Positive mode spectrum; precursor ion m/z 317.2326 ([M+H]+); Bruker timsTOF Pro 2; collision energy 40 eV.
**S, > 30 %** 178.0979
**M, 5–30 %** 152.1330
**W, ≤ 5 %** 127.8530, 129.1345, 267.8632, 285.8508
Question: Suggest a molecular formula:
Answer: C18H28N4O
Question: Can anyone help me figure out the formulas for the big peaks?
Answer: 178.0979 C9H12N3O+
Question: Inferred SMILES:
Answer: O=C(NCc1cnc2n1CCCC2)N1CCC2(CCCCC2)C1
Question: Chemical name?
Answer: N-({5H,6H,7H,8H-imidazo[1,2-a]pyridin-3-yl}methyl)-2-azaspiro[4.5]decane-2-carboxamide
